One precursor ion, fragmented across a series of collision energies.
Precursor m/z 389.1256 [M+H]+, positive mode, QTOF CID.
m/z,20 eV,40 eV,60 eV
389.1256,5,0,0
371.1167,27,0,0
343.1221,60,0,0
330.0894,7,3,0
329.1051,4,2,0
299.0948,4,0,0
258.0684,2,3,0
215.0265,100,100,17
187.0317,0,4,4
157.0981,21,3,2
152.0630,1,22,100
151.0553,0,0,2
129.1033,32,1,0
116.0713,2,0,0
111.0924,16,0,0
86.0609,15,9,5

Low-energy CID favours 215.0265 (C13H8ClO+), whereas high-energy CID favours 152.0630 (C12H8+).
fragments	371.1167 C20H20ClN2O3+; 343.1221 C19H20ClN2O2+; 215.0265 C13H8ClO+; 157.0981 C7H13N2O2+; 152.0630 C12H8+; 129.1033 C6H13N2O+; 111.0924 C6H11N2+; 86.0609 C4H8NO+
formula	C20H21ClN2O4
smiles	CC(=O)NCCN(C(=O)c1cc(-c2ccccc2)ccc1Cl)C(C)C(=O)O
